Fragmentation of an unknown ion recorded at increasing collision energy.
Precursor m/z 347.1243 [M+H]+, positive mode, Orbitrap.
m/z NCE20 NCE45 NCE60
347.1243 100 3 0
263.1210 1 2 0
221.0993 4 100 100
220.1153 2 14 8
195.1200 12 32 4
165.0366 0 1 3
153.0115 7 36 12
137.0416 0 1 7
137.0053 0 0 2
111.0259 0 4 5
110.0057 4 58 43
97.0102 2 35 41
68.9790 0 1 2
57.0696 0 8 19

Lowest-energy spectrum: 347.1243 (C18H23N2OS2+) on top. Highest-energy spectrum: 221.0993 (C13H17OS+) on top.
1. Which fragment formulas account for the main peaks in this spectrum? 221.0993 C13H17OS+, 220.1153 C13H18NS+, 195.1200 C12H19S+, 153.0115 C6H5N2OS+, 110.0057 C5H4NS+, 97.0102 C5H5S+, 57.0696 C4H9+
2. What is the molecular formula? C18H22N2OS2
3. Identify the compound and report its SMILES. CC(C)(C)C1CCc2c(C(=O)NN=Cc3cccs3)csc2C1
